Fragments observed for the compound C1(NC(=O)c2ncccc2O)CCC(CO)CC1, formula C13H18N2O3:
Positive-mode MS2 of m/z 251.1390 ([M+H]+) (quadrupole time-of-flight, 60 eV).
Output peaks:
Small peaks (<5%): 67.0189 [C4H3O+]; 78.0341 [C5H4N+]; 79.0545 [C6H7+]. Mid-size peaks (5-30%): 66.0341 [C4H4N+]; 67.0549 [C5H7+]; 77.0379 [C6H5+]; 95.0850 [C7H11+]. Big peaks (>30%): 94.0291 [C5H4NO+].
